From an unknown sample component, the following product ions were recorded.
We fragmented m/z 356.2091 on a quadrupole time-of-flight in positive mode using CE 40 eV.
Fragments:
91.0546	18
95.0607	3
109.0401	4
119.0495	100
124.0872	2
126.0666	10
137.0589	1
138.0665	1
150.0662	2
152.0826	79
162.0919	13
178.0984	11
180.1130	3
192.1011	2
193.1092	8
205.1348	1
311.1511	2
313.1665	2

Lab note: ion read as [M+H]+, so M = 356.2091 - 1.0073 = 355.2018 Da.
Of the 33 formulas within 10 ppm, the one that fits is C19H25N5O2 (+2.8 ppm, RDBE 10).
So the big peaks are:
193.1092 C9H13N4O+, loss of C10H13NO
180.1130 C9H14N3O+, loss of C10H12N2O
178.0984 C9H12N3O+, loss of C10H14N2O
162.0919 C10H12NO+, loss of C9H14N4O
152.0826 C7H10N3O+, loss of C12H16N2O
126.0666 C5H8N3O+, loss of C14H18N2O
119.0495 C8H7O+, loss of C11H19N5O
109.0401 C5H5N2O+, loss of C14H21N3O
91.0546 C7H7+, loss of C12H19N5O2; benzyl/tropylium
Structure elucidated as COc1ccnc(N2CCN(Cc3cccc(C(=O)N(C)C)c3)CC2)n1; its formula is C19H25N5O2.
